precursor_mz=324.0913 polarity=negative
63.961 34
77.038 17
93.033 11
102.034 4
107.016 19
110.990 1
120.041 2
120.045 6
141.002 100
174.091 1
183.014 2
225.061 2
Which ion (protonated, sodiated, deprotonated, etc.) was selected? [M-H]-
Possible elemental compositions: C15H19NO5S (+0.6 ppm), C13H16ClF4N3 (+5.2 ppm), C19H11N5O (+6.8 ppm), C19H19NS2 (+8.3 ppm), C9H19ClF3N3O4 (-9.4 ppm); 58 CHNOPSFCl formulas within 10 ppm
Formula: C15H19NO5S
Assign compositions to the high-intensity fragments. 141.002 C6H5O2S-; 107.016 C3H7O2S-; 63.961 O2S-
List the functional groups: carboxylic acid, amide, sulfone, benzene ring, pyrrolidine
Structure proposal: C1CN(C(=O)c2ccccc2S(=O)(=O)C(C)C)CC1C(=O)O
Instrument: Bruker timsTOF Pro 2
Collision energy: 60 eV
Collision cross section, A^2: 186.9
